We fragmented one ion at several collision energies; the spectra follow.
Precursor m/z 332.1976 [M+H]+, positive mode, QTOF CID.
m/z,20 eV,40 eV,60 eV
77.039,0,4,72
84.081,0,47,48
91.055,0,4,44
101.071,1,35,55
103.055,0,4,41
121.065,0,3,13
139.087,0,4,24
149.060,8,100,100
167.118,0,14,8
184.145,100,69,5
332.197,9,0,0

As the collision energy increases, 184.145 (C9H18N3O+) gives way to 149.060 (C9H9O2+) as the dominant ion.
Which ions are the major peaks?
184.145 C9H18N3O+, 167.118 C9H15N2O+, 149.060 C9H9O2+, 139.087 C7H11N2O+, 121.065 C8H9O+, 103.055 C8H7+, 101.071 C4H9N2O+, 91.055 C7H7+
Elemental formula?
C18H25N3O3
Which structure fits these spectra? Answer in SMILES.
CCc1ccc(O)c(C(=O)N2CCC(N3CCCNC3=O)CC2)c1
What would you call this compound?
1-[1-(5-ethyl-2-hydroxybenzoyl)piperidin-4-yl]-1,3-diazinan-2-one
